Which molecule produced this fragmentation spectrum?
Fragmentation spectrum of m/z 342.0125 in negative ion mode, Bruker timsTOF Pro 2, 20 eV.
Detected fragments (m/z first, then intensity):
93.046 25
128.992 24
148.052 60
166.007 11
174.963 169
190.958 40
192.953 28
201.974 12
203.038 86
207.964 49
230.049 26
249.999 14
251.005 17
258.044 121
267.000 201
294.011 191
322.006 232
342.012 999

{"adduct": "[M-H]-", "neutral_losses": "FH (hydrogen fluoride) to 322.006", "formula": "C13H11ClFN3O3S", "smiles": "c1c(Cl)ccc(F)c1S(=O)(=O)NCC(=O)Nc1cccnc1"}
